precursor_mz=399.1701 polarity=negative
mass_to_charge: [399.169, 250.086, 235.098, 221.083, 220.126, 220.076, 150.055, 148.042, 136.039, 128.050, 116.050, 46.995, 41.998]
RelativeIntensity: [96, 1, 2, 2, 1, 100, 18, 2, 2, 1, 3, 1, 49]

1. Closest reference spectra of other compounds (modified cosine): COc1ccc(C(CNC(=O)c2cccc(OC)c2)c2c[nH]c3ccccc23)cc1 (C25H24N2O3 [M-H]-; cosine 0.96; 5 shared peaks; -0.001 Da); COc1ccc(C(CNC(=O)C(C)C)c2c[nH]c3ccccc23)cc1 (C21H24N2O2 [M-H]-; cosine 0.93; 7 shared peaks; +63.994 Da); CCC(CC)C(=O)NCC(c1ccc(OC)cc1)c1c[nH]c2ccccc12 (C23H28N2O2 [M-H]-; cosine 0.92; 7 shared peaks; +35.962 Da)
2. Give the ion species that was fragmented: [M-H]-
3. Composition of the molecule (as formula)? C25H24N2O3
4. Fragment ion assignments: 220.076 C15H10NO-; 150.055 C8H8NO2-; 41.998 CNO-
5. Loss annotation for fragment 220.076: C10H13NO2
6. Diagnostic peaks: 41.998 = cyanate
7. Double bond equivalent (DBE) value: 15
8. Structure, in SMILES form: COc1ccc(C(CNC(=O)c2ccccc2OC)c2c[nH]c3ccccc23)cc1
9. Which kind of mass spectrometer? Orbitrap ID-X
10. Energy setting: merged NCE 20/45/60
